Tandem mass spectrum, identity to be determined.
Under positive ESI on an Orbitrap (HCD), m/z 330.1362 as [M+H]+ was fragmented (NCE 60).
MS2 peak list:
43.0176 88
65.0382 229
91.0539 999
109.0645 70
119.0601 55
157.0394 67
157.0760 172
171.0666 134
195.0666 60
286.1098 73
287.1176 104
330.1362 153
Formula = C19H15N5O
Smiles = Cc1cccc(-c2cc3nc(-c4ccc(C)o4)c(C#N)c(N)n3n2)c1
